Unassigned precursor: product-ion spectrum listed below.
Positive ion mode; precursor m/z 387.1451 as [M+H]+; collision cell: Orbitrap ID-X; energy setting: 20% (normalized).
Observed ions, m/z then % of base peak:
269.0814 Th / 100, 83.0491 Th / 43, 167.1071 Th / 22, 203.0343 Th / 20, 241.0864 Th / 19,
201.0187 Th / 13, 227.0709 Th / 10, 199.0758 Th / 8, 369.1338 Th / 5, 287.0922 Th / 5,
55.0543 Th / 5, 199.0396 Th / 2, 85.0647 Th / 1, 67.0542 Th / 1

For [M+H]+ the neutral molecule weighs 387.1451 - 1.0073 = 386.1378.
Formula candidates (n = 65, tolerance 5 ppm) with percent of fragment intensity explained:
C13H24ClFN4O6 +2.5 ppm, 84%
C16H24Cl2N6O -2.7 ppm, 84%
C12H24FN4O7P +3.0 ppm, 87%
C19H19FN4O4 -3.1 ppm, 96%
C21H22O7 +3.3 ppm, 100%
Scoring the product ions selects C21H22O7 (mass error +3.3 ppm, RDBE 11).
Top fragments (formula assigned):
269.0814 C16H13O4+, loss of C5H10O3
241.0864 C15H13O3+, loss of C6H10O4
227.0709 C14H11O3+, loss of C7H12O4
203.0343 C11H7O4+, loss of C10H16O3
201.0187 C11H5O4+, loss of C10H18O3
167.1071 C10H15O2+, loss of C11H8O5
83.0491 C5H7O+, loss of C16H16O6
Solution: Tomasin (C21H22O7), SMILES c1cc2cc3ccoc3c(OCC(OC(=O)C(C)=CC)C(C)(C)O)c2oc1=O.
